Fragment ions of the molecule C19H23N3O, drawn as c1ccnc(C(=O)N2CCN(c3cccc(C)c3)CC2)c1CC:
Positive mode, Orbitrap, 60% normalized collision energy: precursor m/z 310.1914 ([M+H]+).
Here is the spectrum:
Weak (0-5%): [78.0335 [C5H4N+] / 95.0488 / 119.0727 [C8H9N+] / 134.0962 [C9H12N+]]
Medium (5-30%): [79.0539 [C6H7+] / 96.0441 [C5H6NO+] / 124.0754 / 133.0758 [C8H9N2+] / 177.1023 [C10H13N2O+]]
Strong (30-100%): [106.0648 [C7H8N+]]
